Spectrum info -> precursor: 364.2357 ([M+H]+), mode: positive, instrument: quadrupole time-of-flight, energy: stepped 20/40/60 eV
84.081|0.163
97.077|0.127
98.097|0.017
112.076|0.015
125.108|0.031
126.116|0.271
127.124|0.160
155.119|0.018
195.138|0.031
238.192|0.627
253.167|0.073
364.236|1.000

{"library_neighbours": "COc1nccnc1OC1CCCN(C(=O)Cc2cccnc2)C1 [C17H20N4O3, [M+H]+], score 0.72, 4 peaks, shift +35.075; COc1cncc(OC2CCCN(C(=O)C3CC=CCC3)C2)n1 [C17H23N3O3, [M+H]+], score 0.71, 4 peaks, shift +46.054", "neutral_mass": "363.2270", "candidate_formulas": "C16H34N3O4P (-0.7 ppm), C18H29N5O3 (+3.8 ppm), C13H30ClN9O (+6.2 ppm); 19 CHNOPSFCl formulas within 10 ppm", "formula": "C18H29N5O3", "smiles": "Cc1cc(NC(=O)C(CC)N2CCN(C3CCCCNC3=O)CC2)no1"}
